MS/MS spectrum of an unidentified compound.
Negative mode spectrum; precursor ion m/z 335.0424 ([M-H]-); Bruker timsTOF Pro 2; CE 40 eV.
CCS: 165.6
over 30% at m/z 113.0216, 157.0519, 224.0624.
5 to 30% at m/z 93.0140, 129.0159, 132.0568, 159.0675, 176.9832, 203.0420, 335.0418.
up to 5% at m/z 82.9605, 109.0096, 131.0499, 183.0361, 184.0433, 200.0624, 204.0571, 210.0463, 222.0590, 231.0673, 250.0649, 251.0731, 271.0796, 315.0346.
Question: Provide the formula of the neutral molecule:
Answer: C14H10F2N4O2S
Question: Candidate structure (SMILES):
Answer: O=S(=O)(Nc1cnccc1-n1cccn1)c1cccc(F)c1F
